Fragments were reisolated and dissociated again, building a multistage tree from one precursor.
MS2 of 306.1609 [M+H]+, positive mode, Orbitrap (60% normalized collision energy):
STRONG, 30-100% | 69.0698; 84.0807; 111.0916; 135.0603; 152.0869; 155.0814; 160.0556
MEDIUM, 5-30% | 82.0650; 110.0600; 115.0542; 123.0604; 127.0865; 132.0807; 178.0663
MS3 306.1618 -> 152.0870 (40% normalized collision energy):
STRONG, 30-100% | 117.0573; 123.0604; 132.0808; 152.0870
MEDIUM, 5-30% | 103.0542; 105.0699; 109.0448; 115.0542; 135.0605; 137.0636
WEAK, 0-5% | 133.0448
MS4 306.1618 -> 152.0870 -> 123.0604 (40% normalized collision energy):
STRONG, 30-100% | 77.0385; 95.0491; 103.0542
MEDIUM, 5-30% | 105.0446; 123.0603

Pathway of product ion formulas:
C16H21FN3O2+ -(C7H10N2O2)-> C9H11FN+ -(CH3N)-> C8H8F+
formula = C16H20FN3O2
smiles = N1CCCCC(NC(=O)N2CCc3c(F)cccc3C2)C1=O
